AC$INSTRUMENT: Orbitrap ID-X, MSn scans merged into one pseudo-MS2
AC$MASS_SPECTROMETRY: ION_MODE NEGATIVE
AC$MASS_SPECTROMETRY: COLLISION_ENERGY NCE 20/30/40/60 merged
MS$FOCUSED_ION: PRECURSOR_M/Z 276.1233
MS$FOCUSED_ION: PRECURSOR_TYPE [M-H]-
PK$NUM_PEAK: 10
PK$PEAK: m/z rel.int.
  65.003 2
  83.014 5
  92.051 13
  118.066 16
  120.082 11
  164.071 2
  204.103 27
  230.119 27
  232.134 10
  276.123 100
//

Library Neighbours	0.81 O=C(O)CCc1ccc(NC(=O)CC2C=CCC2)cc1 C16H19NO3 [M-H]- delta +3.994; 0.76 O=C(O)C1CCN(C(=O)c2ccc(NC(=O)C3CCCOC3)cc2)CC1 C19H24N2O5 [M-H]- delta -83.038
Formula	C15H19NO4
Smiles	CCOC1CC1C(=O)Nc1ccc(CCC(=O)O)cc1
